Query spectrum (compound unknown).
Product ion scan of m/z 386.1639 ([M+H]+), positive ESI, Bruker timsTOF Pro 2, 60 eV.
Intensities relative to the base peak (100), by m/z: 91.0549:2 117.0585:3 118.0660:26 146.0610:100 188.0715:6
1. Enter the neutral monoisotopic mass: 385.1557
2. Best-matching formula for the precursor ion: C21H25ClN3O2+
3. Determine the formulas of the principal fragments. 188.0715 C11H10NO2+, 146.0610 C9H8NO+, 118.0660 C8H8N+, 117.0585 C8H7N+
4. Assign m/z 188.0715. C11H10NO2+
5. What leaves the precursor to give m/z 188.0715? C10H15ClN2
6. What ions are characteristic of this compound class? 91.0549 = benzyl/tropylium
7. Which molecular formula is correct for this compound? C21H24ClN3O2
8. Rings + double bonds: 11
9. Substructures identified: amide; tertiary amine; benzene ring; aryl chloride
10. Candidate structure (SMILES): CC(=O)N1CCc2cc(C(=O)NCC(c3ccccc3Cl)N(C)C)ccc21
11. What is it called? 1-acetyl-N-[2-(2-chlorophenyl)-2-(dimethylamino)ethyl]-2,3-dihydro-1H-indole-5-carboxamide
